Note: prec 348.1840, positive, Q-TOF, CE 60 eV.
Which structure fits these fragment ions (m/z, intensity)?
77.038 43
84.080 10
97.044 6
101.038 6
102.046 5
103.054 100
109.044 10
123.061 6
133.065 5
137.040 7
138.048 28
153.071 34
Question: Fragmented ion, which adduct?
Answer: [M+H]+
Question: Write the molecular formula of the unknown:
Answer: C17H22FN5O2
Question: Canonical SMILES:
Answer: COc1cccc(F)c1C(C)NC(=O)c1cn(C2CCNCC2)nn1
Question: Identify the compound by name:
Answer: N-[1-(2-fluoro-6-methoxyphenyl)ethyl]-1-(piperidin-4-yl)-1H-1,2,3-triazole-4-carboxamide
